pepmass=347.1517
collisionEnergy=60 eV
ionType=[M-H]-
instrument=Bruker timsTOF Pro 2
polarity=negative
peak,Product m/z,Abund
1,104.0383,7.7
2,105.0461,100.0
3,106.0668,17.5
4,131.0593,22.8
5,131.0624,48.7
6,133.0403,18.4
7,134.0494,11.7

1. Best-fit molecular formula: C20H20N4O2
2. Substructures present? aniline nitrogen, carbamate, benzene ring, pyrazole
3. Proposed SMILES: Cc1cccc(-c2[nH]ncc2CNc2ccc(N3CCOC3=O)cc2)c1
